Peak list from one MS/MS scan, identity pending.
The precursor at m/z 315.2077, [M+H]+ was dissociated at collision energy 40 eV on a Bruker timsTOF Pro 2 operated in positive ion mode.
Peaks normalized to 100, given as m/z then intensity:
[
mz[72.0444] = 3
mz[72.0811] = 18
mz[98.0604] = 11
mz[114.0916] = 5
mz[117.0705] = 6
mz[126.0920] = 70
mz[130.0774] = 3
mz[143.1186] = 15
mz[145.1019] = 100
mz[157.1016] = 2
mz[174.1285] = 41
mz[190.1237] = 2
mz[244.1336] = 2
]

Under [M+H]+, neutral M equals 315.2077 - 1.0073 = 314.2004 Da.
19 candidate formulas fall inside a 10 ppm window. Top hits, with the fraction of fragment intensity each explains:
C9H27FN8OS -2.7 ppm, 66%
C19H26N2O2 +3.2 ppm, 98%
C9H24F2N8O2 +4.4 ppm, 68%
C12H23FN8O +8.1 ppm, 97%
Preferred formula C19H26N2O2 -- +3.2 ppm, RDBE 8, strongest fragment support.
Explained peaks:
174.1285 C12H16N+, loss of C7H11NO2
145.1019 C11H13+, loss of C8H14N2O2
143.1186 C7H15N2O+, loss of C12H12O
126.0920 C7H12NO+, loss of C12H15NO
117.0705 C9H9+, loss of C10H18N2O2
98.0604 C5H8NO+, loss of C14H19NO
72.0811 C4H10N+, loss of C15H17NO2
Which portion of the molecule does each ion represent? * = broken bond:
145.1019 *Cc1ccc2c(c1)CCCC2
143.1186 *NCCC(=O)N1CCCC1
126.0920 *CCC(=O)N1CCCC1
98.0604 *C(=O)N1CCCC1
It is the C19H26N2O2 compound drawn as C(=O)(Cc1ccc2c(c1)CCCC2)NCCC(=O)N1CCCC1.
